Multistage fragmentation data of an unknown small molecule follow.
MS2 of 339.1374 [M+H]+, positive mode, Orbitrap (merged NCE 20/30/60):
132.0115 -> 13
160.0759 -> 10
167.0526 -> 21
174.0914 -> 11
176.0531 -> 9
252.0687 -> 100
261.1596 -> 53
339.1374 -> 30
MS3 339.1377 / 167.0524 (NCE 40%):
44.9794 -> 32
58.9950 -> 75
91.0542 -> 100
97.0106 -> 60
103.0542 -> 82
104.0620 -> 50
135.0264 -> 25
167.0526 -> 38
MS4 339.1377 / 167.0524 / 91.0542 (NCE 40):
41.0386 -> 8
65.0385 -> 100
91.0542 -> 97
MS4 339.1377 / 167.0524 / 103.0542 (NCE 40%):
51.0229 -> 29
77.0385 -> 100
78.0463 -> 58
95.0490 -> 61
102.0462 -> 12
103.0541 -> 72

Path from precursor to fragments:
C16H23N2O4S+, minus C7H12N2O3 gives C9H11OS+, minus C2H4OS gives C7H7+
C16H23N2O4S+, minus C7H12N2O3 gives C9H11OS+, minus CH4OS gives C8H7+
FORMULA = C16H22N2O4S
SMILES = N1C(C(=O)O)CSC1c1ccc(OC)c(CN2CCOCC2)c1
